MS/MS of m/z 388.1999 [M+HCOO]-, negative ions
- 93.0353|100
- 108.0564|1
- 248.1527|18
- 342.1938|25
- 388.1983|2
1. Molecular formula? C18H25N5O2
2. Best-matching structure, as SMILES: CC(C)C(NC(=O)NCCOc1ccccc1)c1nnc2n1CCC2
3. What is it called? 3-(2-methyl-1-{5H,6H,7H-pyrrolo[2,1-c][1,2,4]triazol-3-yl}propyl)-1-(2-phenoxyethyl)urea
4. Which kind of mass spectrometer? Bruker timsTOF Pro 2
5. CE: stepped 20/40/60 eV
6. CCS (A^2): 198.4
